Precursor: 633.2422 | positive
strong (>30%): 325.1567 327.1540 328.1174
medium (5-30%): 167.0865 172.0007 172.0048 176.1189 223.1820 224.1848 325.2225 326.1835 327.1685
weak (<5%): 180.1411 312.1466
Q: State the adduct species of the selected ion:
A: [2M+Na]+
Q: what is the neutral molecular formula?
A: C16H19NO5
Q: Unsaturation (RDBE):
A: 8
Q: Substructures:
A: ester; amide; alcohol; methoxy; benzene ring; furan
Q: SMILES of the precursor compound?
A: OCC(C)(NC(=O)c1coc2ccc(CC)cc12)C(=O)OC
Q: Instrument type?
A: Bruker timsTOF Pro 2
Q: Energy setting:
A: 60 eV
Q: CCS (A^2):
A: 241.6
